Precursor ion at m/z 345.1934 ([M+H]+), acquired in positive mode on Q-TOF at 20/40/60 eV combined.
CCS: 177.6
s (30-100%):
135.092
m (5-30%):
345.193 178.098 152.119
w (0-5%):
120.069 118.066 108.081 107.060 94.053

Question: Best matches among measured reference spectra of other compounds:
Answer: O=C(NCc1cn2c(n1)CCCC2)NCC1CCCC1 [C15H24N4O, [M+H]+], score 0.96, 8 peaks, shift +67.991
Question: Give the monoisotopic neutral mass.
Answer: 344.1848
Question: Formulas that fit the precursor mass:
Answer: C11H30ClN6O2P (+1.4 ppm), C18H24N4O3 (+3.7 ppm), C18H24F4N2 (-4.2 ppm); 41 CHNOPSFCl formulas within 10 ppm
Question: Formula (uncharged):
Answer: C18H24N4O3
Question: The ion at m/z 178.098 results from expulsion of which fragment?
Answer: C9H13NO2
Question: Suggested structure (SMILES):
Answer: C1CCn2cc(CNC(=O)NCCOc3cccc(OC)c3)nc2C1
